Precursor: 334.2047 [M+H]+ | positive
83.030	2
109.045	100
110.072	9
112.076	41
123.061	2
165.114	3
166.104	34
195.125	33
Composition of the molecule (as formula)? C17H24FN5O
Assign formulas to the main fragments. 166.104 C10H13FN+; 112.076 C6H10NO+; 109.045 C7H6F+
Any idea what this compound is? [(4-fluorophenyl)methyl](methyl){2-[2-(4-methyl-4H-1,2,4-triazol-3-yl)morpholin-4-yl]ethyl}amine
Predicted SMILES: CN(CCN1CCOC(c2nncn2C)C1)Cc1ccc(F)cc1
MS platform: Bruker timsTOF Pro 2
Collision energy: 40 eV
Collision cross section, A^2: 171.0
